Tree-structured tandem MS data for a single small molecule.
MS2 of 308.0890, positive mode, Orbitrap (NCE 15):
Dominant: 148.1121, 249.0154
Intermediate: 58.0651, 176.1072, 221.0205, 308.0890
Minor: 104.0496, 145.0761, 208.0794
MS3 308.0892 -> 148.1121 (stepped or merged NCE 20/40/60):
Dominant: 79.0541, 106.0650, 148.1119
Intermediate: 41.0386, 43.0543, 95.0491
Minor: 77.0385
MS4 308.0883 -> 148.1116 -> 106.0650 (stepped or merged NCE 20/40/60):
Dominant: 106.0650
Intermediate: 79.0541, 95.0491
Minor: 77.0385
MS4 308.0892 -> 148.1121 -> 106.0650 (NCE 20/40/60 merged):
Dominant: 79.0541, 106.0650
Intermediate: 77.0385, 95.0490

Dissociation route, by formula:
C14H18N3OS2+ -(C4H4N2OS2)-> C10H14N+ -(C3H6)-> C7H8N+
C14H18N3OS2+ -(C4H4N2OS2)-> C10H14N+ -(C3H6)-> C7H8N+
adduct: [M+H]+
formula: C14H17N3OS2
smiles: Cc1nnc(SC(C(=O)NC(C)C)c2ccccc2)s1
